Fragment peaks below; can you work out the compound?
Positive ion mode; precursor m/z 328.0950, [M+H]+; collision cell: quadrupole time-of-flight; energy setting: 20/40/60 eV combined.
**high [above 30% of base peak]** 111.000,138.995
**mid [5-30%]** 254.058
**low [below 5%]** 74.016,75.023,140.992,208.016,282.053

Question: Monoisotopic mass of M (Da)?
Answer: 327.0874
Question: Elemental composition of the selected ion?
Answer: C15H19ClNO5+
Question: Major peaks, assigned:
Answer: 282.053 C13H13ClNO4+; 254.058 C12H13ClNO3+; 138.995 C7H4ClO+; 111.000 C6H4Cl+; 75.023 C6H3+
Question: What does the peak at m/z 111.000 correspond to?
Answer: C6H4Cl+
Question: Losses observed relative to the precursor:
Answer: C2H6O (ethanol) to 282.053; C3H6O2 (C3H6O2 (methyl acetate or propionic acid)) to 254.058
Question: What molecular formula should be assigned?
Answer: C15H18ClNO5
Question: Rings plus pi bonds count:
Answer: 7
Question: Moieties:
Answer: ester; amide; benzene ring; aryl chloride
Question: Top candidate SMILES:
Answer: CCOC(=O)C(C)(NC(=O)c1ccc(Cl)cc1)C(=O)OCC
